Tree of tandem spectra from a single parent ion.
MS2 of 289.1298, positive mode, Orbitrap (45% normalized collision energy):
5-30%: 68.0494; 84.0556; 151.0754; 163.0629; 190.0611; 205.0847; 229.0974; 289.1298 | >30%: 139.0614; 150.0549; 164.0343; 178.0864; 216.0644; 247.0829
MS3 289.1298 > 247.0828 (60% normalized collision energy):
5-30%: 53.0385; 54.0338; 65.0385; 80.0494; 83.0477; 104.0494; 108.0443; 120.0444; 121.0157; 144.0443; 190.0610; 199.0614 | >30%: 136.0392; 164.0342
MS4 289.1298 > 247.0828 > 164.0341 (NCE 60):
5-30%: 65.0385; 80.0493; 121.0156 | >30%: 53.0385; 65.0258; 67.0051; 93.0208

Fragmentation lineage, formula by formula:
C14H17N4O3+ -(C3H6)-> C11H11N4O3+ -(C3H5N3)-> C8H6NO3+
Adduct: [M+H]+
Formula: C14H16N4O3
Smiles: COc1ccc2c(c1)N(C(=O)c1cnnn1C)CC(C)O2
